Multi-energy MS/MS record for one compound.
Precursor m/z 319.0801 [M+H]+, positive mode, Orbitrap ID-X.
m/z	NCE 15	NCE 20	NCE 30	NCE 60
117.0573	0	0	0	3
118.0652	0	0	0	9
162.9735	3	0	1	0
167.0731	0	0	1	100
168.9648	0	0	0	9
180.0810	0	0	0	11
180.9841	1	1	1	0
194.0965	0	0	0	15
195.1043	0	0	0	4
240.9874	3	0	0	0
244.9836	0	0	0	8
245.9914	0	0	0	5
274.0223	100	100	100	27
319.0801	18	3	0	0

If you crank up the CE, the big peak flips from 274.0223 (C14H13BrN+) to 167.0731 (C12H9N+).
Q: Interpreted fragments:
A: 274.0223 C14H13BrN+; 194.0965 C14H12N+; 180.0810 C13H10N+; 167.0731 C12H9N+
Q: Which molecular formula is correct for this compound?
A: C16H19BrN2
Q: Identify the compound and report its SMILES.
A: CN(C)CCC(c1ccc(Br)cc1)c1ccccn1
Q: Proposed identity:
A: Brompheniramine
